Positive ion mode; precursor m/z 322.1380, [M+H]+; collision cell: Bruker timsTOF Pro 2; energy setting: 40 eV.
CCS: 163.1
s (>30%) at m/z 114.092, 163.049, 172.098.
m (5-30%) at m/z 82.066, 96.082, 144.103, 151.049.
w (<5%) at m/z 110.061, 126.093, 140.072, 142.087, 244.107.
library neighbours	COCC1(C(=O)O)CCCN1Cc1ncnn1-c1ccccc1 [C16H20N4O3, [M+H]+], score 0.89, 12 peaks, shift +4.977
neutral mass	321.1300
formula	C13H18F3N3O3
fragments	172.098 C8H14NO3+, 151.049 C5H6F3N2+, 144.103 C7H14NO2+, 126.093 C7H12NO+, 114.092 C6H12NO+, 96.082 C6H10N+, 82.066 C5H8N+
smiles	C(n1ccnc1CN1CCCC1(COC)C(=O)O)C(F)(F)F
